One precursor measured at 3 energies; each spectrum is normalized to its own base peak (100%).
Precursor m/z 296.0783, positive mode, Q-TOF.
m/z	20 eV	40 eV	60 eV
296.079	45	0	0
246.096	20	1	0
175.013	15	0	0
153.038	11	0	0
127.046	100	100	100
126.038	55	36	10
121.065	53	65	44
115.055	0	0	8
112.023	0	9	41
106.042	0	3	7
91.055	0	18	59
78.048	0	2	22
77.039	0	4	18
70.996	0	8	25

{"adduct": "[M+H]+", "fragments": "175.013 C6H9NOS2+; 153.038 C8H9OS+; 127.046 C6H9NS+; 126.038 C6H8NS+; 121.065 C8H9O+; 112.023 C5H6NS+; 91.055 C7H7+; 78.048 C6H6+", "formula": "C14H17NO2S2", "smiles": "COc1cccc(CS(=O)Cc2csc(CC)n2)c1"}
